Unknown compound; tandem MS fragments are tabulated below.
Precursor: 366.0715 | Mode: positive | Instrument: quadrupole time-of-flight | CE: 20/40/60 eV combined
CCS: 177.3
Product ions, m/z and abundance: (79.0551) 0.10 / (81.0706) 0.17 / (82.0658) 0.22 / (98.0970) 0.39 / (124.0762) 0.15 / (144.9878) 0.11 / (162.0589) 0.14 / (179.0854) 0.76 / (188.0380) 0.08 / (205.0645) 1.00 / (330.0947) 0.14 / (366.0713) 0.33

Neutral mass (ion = [M+H]+): 366.0715 - 1.0073 = 365.0642 Da.
With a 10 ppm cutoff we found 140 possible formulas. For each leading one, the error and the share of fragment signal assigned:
C13H18Cl2FN5S -0.5 ppm, 100%
C11H14ClF2N7OS +1.4 ppm, 100%
C8H15ClF3N7O2S -1.7 ppm, 98%
C13H20ClN3O3S2 +2.1 ppm, 100%
C13H18Cl2FN5S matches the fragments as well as C13H20ClN3O3S2; still, the formula is C13H20ClN3O3S2 (+2.1 ppm, RDBE 5).
Annotated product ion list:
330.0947 C13H20N3O3S2+, loss of hydrogen chloride (ClH)
205.0645 C7H13N2O3S+, loss of C6H8ClNS
179.0854 C6H15N2O2S+, loss of C7H6ClNOS
162.0589 C6H12NO2S+, loss of C7H9ClN2OS
144.9878 C6H6ClS+, loss of C7H15N3O3S
124.0762 C7H10NO+, loss of C6H11ClN2O2S2
98.0970 C6H12N+, loss of C7H9ClN2O3S2
82.0658 C5H8N+, loss of C8H13ClN2O3S2
81.0706 C6H9+, loss of C7H12ClN3O3S2
Fragment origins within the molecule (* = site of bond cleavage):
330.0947 *c1ccc(CCNC(=O)N2CCC(CS(N)(=O)=O)CC2)s1
205.0645 *C(=O)N1CCC(CS(N)(=O)=O)CC1
179.0854 *N1CCC(CS(N)(=O)=O)CC1
144.9878 *CCc1ccc(Cl)s1
Confirmed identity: N-[2-(5-chlorothiophen-2-yl)ethyl]-4-(sulfamoylmethyl)piperidine-1-carboxamide, C13H20ClN3O3S2, NS(=O)(=O)CC1CCN(C(=O)NCCc2ccc(Cl)s2)CC1
